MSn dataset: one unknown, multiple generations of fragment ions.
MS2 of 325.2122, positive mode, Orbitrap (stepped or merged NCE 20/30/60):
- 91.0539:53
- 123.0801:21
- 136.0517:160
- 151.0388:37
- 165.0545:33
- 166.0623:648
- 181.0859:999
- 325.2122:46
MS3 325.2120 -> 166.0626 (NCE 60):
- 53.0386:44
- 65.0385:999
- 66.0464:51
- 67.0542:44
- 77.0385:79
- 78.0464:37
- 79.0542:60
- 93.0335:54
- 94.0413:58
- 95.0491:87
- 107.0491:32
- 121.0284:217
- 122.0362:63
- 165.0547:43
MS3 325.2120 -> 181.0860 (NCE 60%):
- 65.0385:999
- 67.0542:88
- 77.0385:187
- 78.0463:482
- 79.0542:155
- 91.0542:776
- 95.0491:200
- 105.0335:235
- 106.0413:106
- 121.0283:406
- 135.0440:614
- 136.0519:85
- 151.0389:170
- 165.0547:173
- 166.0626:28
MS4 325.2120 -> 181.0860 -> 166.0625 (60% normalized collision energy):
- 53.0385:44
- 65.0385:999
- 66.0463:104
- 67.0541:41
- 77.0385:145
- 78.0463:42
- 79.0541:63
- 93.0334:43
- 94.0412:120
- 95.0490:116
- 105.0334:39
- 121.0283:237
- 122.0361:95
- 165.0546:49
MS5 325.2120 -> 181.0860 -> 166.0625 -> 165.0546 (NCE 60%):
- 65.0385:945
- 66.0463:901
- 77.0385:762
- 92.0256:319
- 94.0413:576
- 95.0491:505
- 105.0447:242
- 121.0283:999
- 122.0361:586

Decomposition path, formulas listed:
C17H29N2O4+ -(C8H19N2O)-> C9H10O3+
C17H29N2O4+ -(C7H16N2O)-> C10H13O3+ -(CH3)-> C9H10O3+ -(H)-> C9H9O3+
1. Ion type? [M+H]+
2. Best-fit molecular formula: C17H28N2O4
3. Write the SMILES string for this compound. COc1ccc(CNCCCN2CCOCC2)c(OC)c1OC
